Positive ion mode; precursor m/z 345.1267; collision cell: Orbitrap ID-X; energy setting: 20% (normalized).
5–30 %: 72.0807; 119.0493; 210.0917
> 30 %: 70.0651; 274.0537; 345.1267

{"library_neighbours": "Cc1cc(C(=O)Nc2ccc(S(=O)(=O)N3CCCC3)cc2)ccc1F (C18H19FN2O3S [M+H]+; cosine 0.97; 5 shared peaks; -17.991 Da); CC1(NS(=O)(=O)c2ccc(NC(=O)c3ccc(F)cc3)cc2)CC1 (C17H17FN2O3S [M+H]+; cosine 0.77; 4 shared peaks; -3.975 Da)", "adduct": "[M+H]+", "neutral_mass": "344.1195", "candidate_formulas": "C18H20N2O3S (-0.1 ppm), C21H16F4 (+1.8 ppm), C14H24F3O2PS (+2.2 ppm), C11H23ClFN4O3P (+4.0 ppm), C18H23ClF2S (+5.0 ppm); 43 CHNOPSFCl formulas within 5 ppm", "formula": "C18H20N2O3S", "smiles": "c1(C)cccc(C(=O)Nc2ccc(S(=O)(=O)N3CCCC3)cc2)c1"}
